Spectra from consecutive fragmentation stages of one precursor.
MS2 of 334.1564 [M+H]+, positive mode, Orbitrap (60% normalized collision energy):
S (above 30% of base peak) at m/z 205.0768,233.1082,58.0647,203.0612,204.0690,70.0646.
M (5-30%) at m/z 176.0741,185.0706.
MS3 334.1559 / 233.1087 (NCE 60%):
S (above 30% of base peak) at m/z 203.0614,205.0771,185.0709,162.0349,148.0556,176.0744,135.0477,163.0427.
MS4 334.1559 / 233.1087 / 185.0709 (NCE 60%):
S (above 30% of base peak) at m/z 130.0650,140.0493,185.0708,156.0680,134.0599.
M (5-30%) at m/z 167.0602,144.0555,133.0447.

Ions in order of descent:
C17H21FN3O3+, minus C4H7NO2 gives C13H14FN2O+, minus C2H5F gives C11H9N2O+
Q: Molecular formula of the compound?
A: C17H20FN3O3
Q: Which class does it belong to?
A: Quinolines and derivatives / Quinoline carboxylic acids
Q: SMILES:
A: CCn1cc(C(=O)O)c(=O)c2cc(F)c(N3CCN(C)CC3)cc21
Q: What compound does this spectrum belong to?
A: Pefloxacin
